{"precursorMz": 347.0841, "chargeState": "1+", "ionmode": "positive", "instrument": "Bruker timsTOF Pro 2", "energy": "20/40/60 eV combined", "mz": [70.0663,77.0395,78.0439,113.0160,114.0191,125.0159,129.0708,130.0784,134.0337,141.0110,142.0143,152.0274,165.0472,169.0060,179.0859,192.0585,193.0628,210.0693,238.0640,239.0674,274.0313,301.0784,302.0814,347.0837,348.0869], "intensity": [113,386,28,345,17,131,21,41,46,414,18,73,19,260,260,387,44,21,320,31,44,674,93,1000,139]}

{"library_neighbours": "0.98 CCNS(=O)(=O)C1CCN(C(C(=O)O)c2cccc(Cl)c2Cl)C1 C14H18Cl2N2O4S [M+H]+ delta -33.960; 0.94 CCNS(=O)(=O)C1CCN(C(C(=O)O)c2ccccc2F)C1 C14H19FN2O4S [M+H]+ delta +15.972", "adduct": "[M+H]+", "candidate_formulas": "C15H17F2O5P (-3.9 ppm), C14H19ClN2O4S (+4.1 ppm), C10H15N6O6P (-6.5 ppm), C25H11FO (-7.4 ppm), C16H20Cl2O4 (+8.6 ppm); 116 CHNOPSFCl formulas within 10 ppm", "formula": "C14H19ClN2O4S", "fragments": "301.0784 C13H18ClN2O2S+, 192.0585 C11H11ClN+, 141.0110 C5H5N2OS+", "groups": "carboxylic acid; tertiary amine; sulfonamide; benzene ring; pyrrolidine; aryl chloride", "smiles": "CCNS(=O)(=O)C1CCN(C(C(=O)O)c2cccc(Cl)c2)C1", "name": "2-(3-chlorophenyl)-2-[3-(ethylsulfamoyl)pyrrolidin-1-yl]acetic acid"}
